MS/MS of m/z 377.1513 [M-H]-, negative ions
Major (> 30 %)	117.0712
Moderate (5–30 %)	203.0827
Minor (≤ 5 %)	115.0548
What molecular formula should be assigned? C22H22N2O4
Which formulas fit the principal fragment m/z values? 203.0827 C11H11N2O2-, 117.0712 C9H9-
Write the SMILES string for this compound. O=C(O)C1CN(C(=O)c2ccc(N3CCCC3=O)cc2)CC1c1ccccc1
Which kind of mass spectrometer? Bruker timsTOF Pro 2
Energy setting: 40 eV
CCS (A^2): 206.2
